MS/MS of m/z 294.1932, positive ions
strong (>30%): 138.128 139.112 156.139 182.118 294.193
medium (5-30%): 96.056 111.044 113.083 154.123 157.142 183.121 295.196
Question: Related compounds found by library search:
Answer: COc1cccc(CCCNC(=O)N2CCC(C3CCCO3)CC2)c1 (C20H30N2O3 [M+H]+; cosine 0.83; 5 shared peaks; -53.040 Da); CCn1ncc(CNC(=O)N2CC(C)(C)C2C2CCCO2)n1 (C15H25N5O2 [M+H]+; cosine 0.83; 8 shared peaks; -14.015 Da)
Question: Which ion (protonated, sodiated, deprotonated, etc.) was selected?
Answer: [M+H]+
Question: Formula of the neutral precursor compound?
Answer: C14H23N5O2
Question: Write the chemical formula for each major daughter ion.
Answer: 182.118 C10H16NO2+, 156.139 C9H18NO+, 154.123 C9H16NO+, 139.112 C9H15O+, 138.128 C9H16N+, 113.083 C4H9N4+, 111.044 C6H7O2+, 96.056 C4H6N3+
Question: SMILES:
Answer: Cn1ncc(CNC(=O)N2CC(C)(C)C2C2CCCO2)n1
Question: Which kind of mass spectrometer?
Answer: Bruker timsTOF Pro 2
Question: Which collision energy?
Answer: 20 eV
Question: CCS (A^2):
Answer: 171.8
